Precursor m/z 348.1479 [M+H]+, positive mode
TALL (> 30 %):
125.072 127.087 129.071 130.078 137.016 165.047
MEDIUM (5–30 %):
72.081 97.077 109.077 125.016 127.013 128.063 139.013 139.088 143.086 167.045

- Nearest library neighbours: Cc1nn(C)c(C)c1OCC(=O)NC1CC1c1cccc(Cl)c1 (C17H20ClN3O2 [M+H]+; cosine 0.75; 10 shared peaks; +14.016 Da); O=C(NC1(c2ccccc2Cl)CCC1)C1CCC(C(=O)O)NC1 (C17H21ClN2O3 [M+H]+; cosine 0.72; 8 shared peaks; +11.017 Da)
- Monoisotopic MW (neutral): 347.1401
- What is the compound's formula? C18H22ClN3O2
- List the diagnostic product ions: 125.016 = chlorobenzyl
- Common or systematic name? N-{[1-(2-chlorophenyl)cyclopropyl]methyl}-2-[(1,3,5-trimethyl-1H-pyrazol-4-yl)oxy]acetamide
- In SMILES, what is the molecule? Cc1nn(C)c(C)c1OCC(=O)NCC1(c2ccccc2Cl)CC1
- MS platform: Bruker timsTOF Pro 2
- Energy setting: 40 eV
- CCS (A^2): 180.7
